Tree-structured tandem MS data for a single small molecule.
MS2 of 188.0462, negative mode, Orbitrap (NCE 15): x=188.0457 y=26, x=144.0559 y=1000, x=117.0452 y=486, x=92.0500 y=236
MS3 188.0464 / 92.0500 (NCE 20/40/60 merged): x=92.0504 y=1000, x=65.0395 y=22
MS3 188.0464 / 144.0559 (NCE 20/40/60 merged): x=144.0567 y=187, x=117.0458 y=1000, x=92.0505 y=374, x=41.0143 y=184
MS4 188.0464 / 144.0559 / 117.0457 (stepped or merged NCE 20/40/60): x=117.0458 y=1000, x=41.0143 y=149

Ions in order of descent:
C9H6N3O2-, minus CO2 gives C8H6N3-, minus CHN gives C7H5N2-
adduct: [M-H]-
formula: C9H7N3O2
smiles: c1cccc(-n2ncc(C(=O)O)n2)c1
name: 2-phenyl-2H-1,2,3-triazole-4-carboxylic acid
